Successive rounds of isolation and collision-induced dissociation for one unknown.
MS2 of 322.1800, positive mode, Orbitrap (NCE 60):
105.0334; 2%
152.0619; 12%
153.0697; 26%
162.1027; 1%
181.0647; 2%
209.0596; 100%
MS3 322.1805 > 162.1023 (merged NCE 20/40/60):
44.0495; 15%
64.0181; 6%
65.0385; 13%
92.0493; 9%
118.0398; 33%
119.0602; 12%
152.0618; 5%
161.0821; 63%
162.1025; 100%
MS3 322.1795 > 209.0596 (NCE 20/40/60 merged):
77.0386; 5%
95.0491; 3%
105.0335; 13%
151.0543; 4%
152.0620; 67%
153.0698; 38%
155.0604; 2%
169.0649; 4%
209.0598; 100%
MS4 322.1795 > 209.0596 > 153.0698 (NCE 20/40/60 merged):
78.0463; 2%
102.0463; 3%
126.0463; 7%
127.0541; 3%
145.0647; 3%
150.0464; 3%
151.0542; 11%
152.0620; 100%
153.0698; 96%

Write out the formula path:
C21H24NO2+ -(C7H15N)-> C14H9O2+ -(C2O2)-> C12H9+
ADDUCT	[M+H]+
FORMULA	C21H23NO2
SMILES	CC1CCC(N2C(=O)c3ccccc3C2(O)c2ccccc2)CC1
NAME	3-hydroxy-2-(4-methylcyclohexyl)-3-phenyl-1-isoindolinone
